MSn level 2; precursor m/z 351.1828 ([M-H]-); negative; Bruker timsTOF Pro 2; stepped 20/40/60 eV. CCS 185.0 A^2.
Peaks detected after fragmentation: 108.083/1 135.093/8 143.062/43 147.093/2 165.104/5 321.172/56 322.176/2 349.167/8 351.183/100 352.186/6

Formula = C20H24N4O2
Groups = alcohol, benzene ring, pyridine, pyrazole
Smiles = CCn1cc(C2OCCC2CNc2nc3ccccc3cc2CO)cn1
